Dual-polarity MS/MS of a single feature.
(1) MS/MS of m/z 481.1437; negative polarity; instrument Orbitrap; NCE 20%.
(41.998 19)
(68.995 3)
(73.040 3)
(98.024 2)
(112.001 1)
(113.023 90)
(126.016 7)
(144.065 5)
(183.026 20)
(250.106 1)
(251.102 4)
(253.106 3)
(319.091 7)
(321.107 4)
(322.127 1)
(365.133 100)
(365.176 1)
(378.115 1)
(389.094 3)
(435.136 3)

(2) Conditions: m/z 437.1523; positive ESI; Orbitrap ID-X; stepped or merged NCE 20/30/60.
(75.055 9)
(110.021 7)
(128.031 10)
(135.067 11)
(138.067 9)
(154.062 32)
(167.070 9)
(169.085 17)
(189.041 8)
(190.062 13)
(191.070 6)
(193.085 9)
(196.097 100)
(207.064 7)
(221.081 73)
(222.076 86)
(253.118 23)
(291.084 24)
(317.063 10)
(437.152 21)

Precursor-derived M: 436.1455 from 481.1437 as [M+HCOO]-, 436.1450 from 437.1523 as [M+H]+.
FORMULA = C18H23F3N2O7
FRAGMENTS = from the [M+HCOO]- precursor, 365.133 C15H20F3N2O5-, 321.107 C13H16F3N2O4-, 319.091 C13H14F3N2O4-, 41.998 CNO-
SMILES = CCOC(=O)C1C(c2cc(OC)c(OC)c(OC)c2)NC(=O)N(C)C1(O)C(F)(F)F
NAME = ethyl 6-hydroxy-1-methyl-2-oxo-6-(trifluoromethyl)-4-(3,4,5-trimethoxyphenyl)hexahydro-5-pyrimidinecarboxylate
